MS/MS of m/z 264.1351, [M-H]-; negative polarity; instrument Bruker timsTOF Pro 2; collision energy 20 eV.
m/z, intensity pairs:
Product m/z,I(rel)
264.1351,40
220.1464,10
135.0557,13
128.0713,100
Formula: C13H19N3O3
Smiles: Cn1nccc1CCC(=O)N1CCCCC1C(=O)O
